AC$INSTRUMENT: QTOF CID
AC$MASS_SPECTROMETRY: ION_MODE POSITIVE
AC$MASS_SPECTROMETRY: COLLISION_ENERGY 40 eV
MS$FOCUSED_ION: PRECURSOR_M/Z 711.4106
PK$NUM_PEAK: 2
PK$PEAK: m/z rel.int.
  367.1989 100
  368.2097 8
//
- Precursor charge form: [2M+Na]+
- Monoisotopic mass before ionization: 344.2100
- Which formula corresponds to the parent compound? C20H28N2O3
- Assigned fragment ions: 367.1989 C20H28N2NaO3+
